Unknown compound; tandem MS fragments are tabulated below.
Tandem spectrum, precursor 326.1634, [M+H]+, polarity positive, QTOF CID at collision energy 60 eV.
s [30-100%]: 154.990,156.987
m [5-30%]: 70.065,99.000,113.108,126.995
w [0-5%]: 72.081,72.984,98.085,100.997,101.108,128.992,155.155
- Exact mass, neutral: 325.1557
- Formula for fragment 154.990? C7H4ClO2+
- Identify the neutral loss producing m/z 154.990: C9H21N3
- Chemical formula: C16H24ClN3O2
- Putative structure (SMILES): CC(CNC(=O)c1ccc(Cl)cc1O)CN1CCN(C)CC1
